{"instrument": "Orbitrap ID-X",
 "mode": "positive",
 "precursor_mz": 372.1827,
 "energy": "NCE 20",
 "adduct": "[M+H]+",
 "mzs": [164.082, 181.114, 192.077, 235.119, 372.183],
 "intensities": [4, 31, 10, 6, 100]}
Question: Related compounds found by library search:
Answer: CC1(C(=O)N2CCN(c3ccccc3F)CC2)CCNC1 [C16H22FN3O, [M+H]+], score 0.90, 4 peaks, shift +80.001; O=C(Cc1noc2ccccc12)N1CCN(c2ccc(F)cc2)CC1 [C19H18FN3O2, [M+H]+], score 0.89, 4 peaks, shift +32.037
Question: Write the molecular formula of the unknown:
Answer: C19H22FN5O2
Question: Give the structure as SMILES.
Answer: O=C1NCCCc2nn(CC(=O)N3CCN(c4ccccc4F)CC3)cc21
